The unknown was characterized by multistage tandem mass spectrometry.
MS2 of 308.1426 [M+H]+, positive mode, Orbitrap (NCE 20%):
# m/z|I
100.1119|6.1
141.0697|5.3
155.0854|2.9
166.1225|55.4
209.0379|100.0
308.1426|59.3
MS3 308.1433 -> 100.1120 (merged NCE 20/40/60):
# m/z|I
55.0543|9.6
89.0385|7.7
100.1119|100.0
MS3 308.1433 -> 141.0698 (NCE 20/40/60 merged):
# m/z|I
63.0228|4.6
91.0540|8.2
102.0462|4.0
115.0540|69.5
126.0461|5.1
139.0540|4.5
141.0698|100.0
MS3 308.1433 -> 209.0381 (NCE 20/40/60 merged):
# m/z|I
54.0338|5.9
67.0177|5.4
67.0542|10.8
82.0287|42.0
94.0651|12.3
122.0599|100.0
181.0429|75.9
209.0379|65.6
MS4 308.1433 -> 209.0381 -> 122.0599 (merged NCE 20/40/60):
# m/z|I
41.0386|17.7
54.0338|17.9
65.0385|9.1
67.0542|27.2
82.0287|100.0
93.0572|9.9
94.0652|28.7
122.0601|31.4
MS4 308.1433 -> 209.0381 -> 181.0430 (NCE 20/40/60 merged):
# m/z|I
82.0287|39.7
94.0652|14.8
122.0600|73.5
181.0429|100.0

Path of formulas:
C15H22N3O2S+ -(C9H8N2O2S)-> C6H14N+
C15H22N3O2S+ -(C6H13N)-> C9H9N2O2S+ -(C2HNOS)-> C7H8NO+
C15H22N3O2S+ -(C6H13N)-> C9H9N2O2S+ -(CO)-> C8H9N2OS+
Formula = C15H21N3O2S
Smiles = Cc1cnc2n(c1=O)C(CC(=O)N1CCC(C)CC1)CS2
